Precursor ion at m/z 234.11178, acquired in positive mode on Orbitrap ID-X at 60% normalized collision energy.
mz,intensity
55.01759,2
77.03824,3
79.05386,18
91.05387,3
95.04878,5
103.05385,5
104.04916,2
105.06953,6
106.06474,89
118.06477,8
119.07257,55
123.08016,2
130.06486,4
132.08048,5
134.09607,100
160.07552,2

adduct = [M+H]+
candidate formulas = C8H16ClN5O (+0.7 ppm), C11H17F2NS (-2.0 ppm), C8H15F4NO2 (+2.6 ppm), C13H15NO3 (-3.0 ppm); 6 CHNOPSFCl formulas within 5 ppm
formula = C13H15NO3
name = 1-(2-ethylphenyl)-5-oxopyrrolidine-3-carboxylic acid
smiles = CCc1ccccc1N1CC(C(=O)O)CC1=O
